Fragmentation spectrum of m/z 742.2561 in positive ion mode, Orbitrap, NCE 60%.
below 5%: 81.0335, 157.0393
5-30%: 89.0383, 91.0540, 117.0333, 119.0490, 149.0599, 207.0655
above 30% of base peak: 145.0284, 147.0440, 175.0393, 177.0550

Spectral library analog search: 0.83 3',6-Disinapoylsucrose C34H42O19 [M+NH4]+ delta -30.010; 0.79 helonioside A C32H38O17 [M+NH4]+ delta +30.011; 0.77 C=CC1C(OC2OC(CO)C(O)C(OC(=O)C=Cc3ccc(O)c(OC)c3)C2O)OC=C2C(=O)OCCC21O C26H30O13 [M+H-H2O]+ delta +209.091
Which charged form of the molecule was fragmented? [M+NH4]+
Elemental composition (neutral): C33H40O18
Pathway/superclass/class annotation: Shikimates and Phenylpropanoids; Phenylpropanoids (C6-C3)
Top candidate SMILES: COc1cc(C=CC(=O)OC2C(OC(=O)C=Cc3cc(OC)c(O)c(OC)c3)OC(COC3OC(CO)C(O)C(O)C3O)C(O)C2O)ccc1O
What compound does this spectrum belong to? 1-Sinapoyl-2-feruloylgentiobiose
Q: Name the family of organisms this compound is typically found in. Brassicaceae
